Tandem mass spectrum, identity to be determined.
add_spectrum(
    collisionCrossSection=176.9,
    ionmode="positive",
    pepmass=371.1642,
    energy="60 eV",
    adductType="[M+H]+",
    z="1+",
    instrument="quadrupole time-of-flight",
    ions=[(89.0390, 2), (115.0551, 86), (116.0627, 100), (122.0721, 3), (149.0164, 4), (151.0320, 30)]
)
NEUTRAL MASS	370.1560
FRAGMENTS	151.0320 C9H8Cl+; 149.0164 C9H6Cl+; 116.0627 C9H8+; 115.0551 C9H7+
FORMULA	C20H23ClN4O
GROUPS	amide, aniline nitrogen, benzene ring, aryl chloride
SMILES	Cc1ccc(N2CCCN(C(=O)C3(c4ccc(Cl)cc4)CC3)CC2)nn1
